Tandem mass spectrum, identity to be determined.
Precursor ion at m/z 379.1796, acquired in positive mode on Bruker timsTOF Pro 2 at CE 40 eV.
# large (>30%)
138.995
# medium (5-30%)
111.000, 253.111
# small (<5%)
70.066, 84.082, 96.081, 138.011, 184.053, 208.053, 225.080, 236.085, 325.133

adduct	[M+H]+
neutral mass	378.1710
precursor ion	C20H28ClN2O3+
fragments	325.133 C16H22ClN2O3+; 253.111 C13H18ClN2O+; 138.995 C7H4ClO+; 111.000 C6H4Cl+; 96.081 C6H10N+
diagnostic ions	70.066 = pyrrolinium (proline/pyrrolidine immonium)
formula	C20H27ClN2O3
rdbe	8
groups	amide, benzene ring, pyrrolidine, aryl chloride
smiles	CCN(C(=O)c1ccc(Cl)cc1)C1CCN(C(=O)C(C)OCC2CC2)C1
